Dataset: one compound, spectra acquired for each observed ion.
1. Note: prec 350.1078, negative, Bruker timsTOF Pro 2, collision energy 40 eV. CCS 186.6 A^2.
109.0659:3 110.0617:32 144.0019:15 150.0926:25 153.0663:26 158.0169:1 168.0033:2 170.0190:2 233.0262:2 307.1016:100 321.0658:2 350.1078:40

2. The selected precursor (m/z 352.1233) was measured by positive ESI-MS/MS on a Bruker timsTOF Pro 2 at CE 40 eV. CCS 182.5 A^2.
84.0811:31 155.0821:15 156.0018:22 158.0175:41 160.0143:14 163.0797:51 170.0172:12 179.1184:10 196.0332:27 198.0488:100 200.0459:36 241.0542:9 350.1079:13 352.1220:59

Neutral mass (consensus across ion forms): 351.1151 from 350.1078 as [M-H]-, 351.1160 from 352.1233 as [M+H]+
Q: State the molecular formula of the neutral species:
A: C17H19ClFN3O2
Q: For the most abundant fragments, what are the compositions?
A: from the [M-H]- precursor, 307.1016 C16H17ClFN2O-, 153.0663 C7H9N2O2-, 150.0926 C9H12NO-, 144.0019 C6H4ClFN-, 110.0617 C6H8NO-
Q: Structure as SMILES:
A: O=C1NC2(CCCC2)C(=O)N1C1CCN(c2ccc(Cl)c(F)c2)C1
